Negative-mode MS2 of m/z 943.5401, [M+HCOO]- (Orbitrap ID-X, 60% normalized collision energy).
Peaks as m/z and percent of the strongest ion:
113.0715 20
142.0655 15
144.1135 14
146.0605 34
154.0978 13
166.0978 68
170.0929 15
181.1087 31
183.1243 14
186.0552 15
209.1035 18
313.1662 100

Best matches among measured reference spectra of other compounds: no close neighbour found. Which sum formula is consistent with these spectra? C48H70N10O7. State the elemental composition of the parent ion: C49H71N10O9-. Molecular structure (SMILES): CCC(C)C(NC(=O)C(N)CC(C)C)C(=O)N1CCCC1C(=O)N1CCCC1C(=O)NC(Cc1ccccc1)C(=O)NC(Cc1c[nH]c2ccccc12)C(=O)NC(CCCCN)C(N)=O.
